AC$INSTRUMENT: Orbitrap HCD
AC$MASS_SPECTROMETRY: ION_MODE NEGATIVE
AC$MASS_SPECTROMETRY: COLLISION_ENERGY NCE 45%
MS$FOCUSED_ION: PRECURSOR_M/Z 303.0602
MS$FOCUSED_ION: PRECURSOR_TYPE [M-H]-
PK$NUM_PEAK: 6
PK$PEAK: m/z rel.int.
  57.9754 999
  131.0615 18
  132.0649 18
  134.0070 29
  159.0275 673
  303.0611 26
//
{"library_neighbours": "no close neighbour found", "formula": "C18H12N2OS", "smiles": "O=c1c2ccccc2nc(S)n1-c1cccc2ccccc12"}
